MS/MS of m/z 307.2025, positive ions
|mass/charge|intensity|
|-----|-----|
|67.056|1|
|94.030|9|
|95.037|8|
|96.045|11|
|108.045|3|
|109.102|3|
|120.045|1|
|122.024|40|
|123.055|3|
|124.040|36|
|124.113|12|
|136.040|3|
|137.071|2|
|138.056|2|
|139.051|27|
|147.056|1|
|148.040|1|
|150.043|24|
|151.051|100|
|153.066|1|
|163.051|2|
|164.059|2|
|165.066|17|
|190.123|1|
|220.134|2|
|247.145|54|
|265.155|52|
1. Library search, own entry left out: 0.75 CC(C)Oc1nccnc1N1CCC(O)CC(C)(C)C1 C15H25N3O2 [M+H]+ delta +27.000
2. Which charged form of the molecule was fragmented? [M+H]+
3. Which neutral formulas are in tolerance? C17H26N2O3 (+2.9 ppm), C16H31ClO3 (-3.1 ppm), C10H23FN8O2 (+7.9 ppm); 14 CHNOPSFCl formulas within 10 ppm
4. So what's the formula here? C17H26N2O3
5. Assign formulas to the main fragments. 265.155 C14H21N2O3+, 247.145 C14H19N2O2+, 151.051 C7H7N2O2+
6. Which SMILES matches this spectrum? CC(C)Oc1cncc(C(=O)NCC(O)C2CCCCC2)c1
7. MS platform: Bruker timsTOF Pro 2
8. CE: 40 eV
9. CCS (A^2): 188.9
